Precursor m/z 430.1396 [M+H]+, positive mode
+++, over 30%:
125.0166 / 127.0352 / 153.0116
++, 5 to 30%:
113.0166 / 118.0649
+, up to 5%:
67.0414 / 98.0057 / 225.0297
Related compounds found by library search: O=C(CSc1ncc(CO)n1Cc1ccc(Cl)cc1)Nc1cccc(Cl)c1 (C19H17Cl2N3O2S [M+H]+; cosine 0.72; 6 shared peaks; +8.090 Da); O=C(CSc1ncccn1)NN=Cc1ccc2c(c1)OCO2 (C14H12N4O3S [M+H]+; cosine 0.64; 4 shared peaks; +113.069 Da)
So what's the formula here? C22H21F2N3O2S
Assigned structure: O=C(CSc1ncc(CO)n1Cc1c(F)cccc1F)N1CCCc2ccccc21
MS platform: Orbitrap ID-X
Energy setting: 60% (normalized)
